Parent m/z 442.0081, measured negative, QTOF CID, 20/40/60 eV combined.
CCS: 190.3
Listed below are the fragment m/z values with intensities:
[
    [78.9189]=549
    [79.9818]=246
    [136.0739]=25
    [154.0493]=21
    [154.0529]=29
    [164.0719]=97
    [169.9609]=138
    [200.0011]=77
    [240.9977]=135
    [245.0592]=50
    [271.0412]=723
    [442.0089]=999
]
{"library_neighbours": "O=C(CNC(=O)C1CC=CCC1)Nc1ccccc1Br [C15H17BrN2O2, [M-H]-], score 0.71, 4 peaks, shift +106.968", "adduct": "[M-H]-", "neutral_mass": "443.0151", "formula": "C16H18BrN3O5S", "fragments": "271.0412 C10H11N2O5S-, 79.9818 H2NO2S-, 78.9189 Br-", "smiles": "Cc1oc(C)c(S(N)(=O)=O)c1C(=O)N(C)CC(=O)Nc1ccccc1Br", "name": "N-(2-bromophenyl)-2-[1-(2,5-dimethyl-4-sulfamoylfuran-3-yl)-N-methylformamido]acetamide"}
